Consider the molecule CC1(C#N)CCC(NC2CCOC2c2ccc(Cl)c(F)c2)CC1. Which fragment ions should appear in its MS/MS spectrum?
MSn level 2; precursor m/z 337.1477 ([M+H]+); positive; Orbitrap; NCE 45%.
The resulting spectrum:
mz,intensity,formula
95.085,37,C7H11+
139.123,89,C8H15N2+
143.005,100,C7H5ClF+
146.052,18,C10H7F+
163.079,23,C10H10FN+
186.048,25,C9H10ClFN+
198.048,51,C10H10ClFN+
199.032,16,C10H9ClFO+
